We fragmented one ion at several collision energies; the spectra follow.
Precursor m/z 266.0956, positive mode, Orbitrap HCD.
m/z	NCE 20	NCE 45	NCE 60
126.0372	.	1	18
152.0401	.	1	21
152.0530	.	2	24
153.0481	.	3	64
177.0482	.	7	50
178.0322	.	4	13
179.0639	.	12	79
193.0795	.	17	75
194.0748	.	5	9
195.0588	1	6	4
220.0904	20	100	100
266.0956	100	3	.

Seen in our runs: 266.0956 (C12H16N3O2S+) tops the low-energy scan, 220.0904 (C11H14N3S+) tops the high-energy scan.
So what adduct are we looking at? [M+H]+. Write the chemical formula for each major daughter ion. 220.0904 C11H14N3S+, 179.0639 C9H11N2S+, 177.0482 C9H9N2S+. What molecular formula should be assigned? C12H15N3O2S. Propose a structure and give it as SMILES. c12nc(C)nc(NC(C)C(=O)O)c1c(C)c(C)s2.
